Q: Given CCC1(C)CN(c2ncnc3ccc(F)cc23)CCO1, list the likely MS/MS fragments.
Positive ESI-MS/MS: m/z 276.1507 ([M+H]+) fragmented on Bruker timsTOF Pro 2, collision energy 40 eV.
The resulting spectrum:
abundant, > 30 %: 163.067, 190.078
less abundant, 5–30 %: 146.041, 149.051, 164.066, 176.062, 276.151
low abundance, ≤ 5 %: 122.040
Ion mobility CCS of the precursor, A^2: 162.3
